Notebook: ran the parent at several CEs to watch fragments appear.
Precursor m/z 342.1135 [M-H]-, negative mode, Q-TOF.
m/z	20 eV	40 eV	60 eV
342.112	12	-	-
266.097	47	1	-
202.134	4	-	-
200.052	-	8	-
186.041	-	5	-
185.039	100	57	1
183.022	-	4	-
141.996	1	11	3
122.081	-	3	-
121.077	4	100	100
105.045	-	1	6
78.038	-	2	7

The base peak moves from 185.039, C7H9N2O2S-, at the lowest energy to 121.077, C7H9N2-, at the highest.
Q: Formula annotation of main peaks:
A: 266.097 C12H16N3O2S-; 185.039 C7H9N2O2S-; 141.996 C5H4NO2S-; 121.077 C7H9N2-
Q: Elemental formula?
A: C14H21N3O5S
Q: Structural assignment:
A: COCC1(C(=O)O)CCCN1S(=O)(=O)c1ccc(N(C)C)nc1
Q: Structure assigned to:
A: 1-{[6-(dimethylamino)pyridin-3-yl]sulfonyl}-2-(methoxymethyl)pyrrolidine-2-carboxylic acid
